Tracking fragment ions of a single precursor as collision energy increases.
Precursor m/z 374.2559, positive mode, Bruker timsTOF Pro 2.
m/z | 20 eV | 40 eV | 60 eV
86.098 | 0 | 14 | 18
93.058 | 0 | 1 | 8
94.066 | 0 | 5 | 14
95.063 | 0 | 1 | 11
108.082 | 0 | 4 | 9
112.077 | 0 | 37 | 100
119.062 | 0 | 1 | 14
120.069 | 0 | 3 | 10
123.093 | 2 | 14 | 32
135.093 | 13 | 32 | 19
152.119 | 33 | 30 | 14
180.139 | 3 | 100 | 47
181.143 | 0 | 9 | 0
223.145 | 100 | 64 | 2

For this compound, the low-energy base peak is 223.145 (C12H19N2O2+) and the high-energy base peak is 112.077 (C6H10NO+).
In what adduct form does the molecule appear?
[M+H]+
What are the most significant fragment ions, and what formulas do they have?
223.145 C12H19N2O2+; 180.139 C11H18NO+; 152.119 C8H14N3+; 135.093 C8H11N2+; 123.093 C7H11N2+; 119.062 C7H7N2+; 112.077 C6H10NO+; 94.066 C6H8N+
What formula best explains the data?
C20H31N5O2
Structure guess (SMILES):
Cn1ncc(C2CC2)c1CNC(=O)NC1CCC(C(=O)N2CCCCC2)C1
